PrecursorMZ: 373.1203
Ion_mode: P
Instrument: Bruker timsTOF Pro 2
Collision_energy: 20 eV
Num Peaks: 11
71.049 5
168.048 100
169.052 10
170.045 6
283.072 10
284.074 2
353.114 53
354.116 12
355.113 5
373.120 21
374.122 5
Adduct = [M+H]+
Candidate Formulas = C12H22F5O5P (+1.4 ppm), C13H25ClN2O6S (+2.3 ppm), C17H19F3N2O2S (+2.9 ppm), C12H20N8O2S2 (-5.5 ppm); 127 CHNOPSFCl formulas within 10 ppm
Formula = C17H19F3N2O2S
Neutral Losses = H2O (water) to 355.113; FH (hydrogen fluoride) to 353.114
Smiles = CCOc1ccc(C(F)(F)F)cc1NCc1csc(C2CCCO2)n1
Name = 2-ethoxy-N-{[2-(oxolan-2-yl)-1,3-thiazol-4-yl]methyl}-5-(trifluoromethyl)aniline
